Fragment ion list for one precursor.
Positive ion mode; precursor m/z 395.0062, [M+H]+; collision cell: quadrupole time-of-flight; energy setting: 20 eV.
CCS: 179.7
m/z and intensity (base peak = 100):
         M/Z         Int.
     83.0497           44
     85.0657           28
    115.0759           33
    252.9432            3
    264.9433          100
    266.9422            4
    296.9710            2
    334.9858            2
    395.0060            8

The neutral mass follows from [M+H]+ as 395.0062 - 1.0073 = 393.9989 Da.
Allowing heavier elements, C16H15BrN2O3S fits at +0.6 ppm (RDBE 10).
Major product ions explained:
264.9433 C10H6BrN2S+, loss of C6H10O3
115.0759 C6H11O2+, loss of C10H5BrN2OS
85.0657 C5H9O+, loss of C11H7BrN2O2S
83.0497 C5H7O+, loss of C11H9BrN2O2S
Possible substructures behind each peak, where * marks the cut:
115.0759 *C(OC)C1CCOC1
85.0657 *C(*)C1CCOC1
83.0497 *C(*)C1CCOC1
Output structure COC(c1nc(-c2ccc3scc(Br)c3c2)no1)C1CCOC1, formula C16H15BrN2O3S.
A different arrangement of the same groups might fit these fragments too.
